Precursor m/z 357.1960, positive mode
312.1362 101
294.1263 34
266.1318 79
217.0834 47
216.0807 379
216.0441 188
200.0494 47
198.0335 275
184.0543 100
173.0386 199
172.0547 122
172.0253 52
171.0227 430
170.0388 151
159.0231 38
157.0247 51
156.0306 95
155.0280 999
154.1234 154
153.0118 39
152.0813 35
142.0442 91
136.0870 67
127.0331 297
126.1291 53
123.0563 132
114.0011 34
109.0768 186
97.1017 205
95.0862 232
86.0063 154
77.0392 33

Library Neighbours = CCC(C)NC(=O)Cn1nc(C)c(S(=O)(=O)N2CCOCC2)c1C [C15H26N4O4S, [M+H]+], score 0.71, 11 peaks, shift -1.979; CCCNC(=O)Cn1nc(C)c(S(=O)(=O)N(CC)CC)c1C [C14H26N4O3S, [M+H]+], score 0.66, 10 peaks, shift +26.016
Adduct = [M+H]+
Candidate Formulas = C17H34Cl2O3 (+0.6 ppm), C16H28N4O3S (+1.4 ppm), C13H29FN4O4S (-1.8 ppm), C14H30F2N4S2 (+2.0 ppm), C20H30ClFO2 (-8.7 ppm); 47 CHNOPSFCl formulas within 10 ppm
Formula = C16H28N4O3S
Smiles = Cc1nn(CC(=O)NCC2CCCCC2)c(C)c1S(=O)(=O)N(C)C
Name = N-(cyclohexylmethyl)-2-[4-(dimethylsulfamoyl)-3,5-dimethyl-1H-pyrazol-1-yl]acetamide
Instrument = Bruker timsTOF Pro 2
Collision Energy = 40 eV
Ccs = 194.3
